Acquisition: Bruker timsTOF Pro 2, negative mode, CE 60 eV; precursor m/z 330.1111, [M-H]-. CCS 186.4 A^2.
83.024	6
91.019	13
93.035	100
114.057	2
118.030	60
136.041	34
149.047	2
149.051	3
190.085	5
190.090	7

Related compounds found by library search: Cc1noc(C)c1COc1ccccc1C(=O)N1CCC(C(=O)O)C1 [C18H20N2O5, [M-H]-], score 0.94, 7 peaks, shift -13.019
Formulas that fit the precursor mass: C17H13N7O (+0.7 ppm), C16H23ClFNOS (+3.3 ppm), C22H15F2N (+3.4 ppm), C16H17N3O5 (+4.7 ppm); 56 CHNOPSFCl formulas within 10 ppm
Best-fit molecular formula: C16H17N3O5
Product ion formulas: 190.090 C11H12NO2-; 136.041 C7H6NO2-; 118.030 C7H4NO-; 93.035 C6H5O-; 91.019 C6H3O-
RDBE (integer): 10
Compound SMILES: Cc1nc(COc2ccccc2C(=O)N2CCC(C(=O)O)C2)no1
